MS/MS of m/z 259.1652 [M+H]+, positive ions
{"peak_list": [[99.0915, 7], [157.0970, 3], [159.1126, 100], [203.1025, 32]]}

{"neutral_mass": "258.1580", "candidate_formulas": "C12H22N2O4 (-0.1 ppm)", "formula": "C12H22N2O4", "smiles": "COC(=O)C1CN(C(=O)OC(C)(C)C)C(C)CN1", "instrument": "Orbitrap ID-X", "collision_energy": "15% (normalized)"}
